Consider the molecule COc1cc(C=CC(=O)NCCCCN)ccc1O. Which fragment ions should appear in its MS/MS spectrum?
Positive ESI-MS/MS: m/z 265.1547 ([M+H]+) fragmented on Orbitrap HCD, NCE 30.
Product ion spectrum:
<pre>
> 248.129/32 = C14H18NO3+
> 177.055/1000 = C10H9O3+
> 145.028/181 = C9H5O2+
> 89.107/37 = C4H13N2+
> 72.080/49 = C4H10N+
</pre>
